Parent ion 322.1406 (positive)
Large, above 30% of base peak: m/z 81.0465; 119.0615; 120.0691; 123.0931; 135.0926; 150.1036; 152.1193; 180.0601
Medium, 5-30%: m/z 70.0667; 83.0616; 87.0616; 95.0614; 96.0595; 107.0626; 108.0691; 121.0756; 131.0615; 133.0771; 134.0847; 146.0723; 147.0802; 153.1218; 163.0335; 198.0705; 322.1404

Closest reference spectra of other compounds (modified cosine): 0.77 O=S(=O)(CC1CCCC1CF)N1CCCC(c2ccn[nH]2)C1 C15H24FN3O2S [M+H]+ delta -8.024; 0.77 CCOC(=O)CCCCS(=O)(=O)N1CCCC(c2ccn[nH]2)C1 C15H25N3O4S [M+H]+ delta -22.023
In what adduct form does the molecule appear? [M+H]+
Assigned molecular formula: C13H21F2N3O2S
What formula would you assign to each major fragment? 87.0616 C5H8F+; 83.0616 C4H7N2+; 70.0667 C4H8N+
Functional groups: sulfonamide; piperidine; pyrazole
Write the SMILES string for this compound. CC(CC(F)F)CS(=O)(=O)N1CCCC(c2ccn[nH]2)C1
Which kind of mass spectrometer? Bruker timsTOF Pro 2
Energy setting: 40 eV
Collision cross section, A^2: 168.7
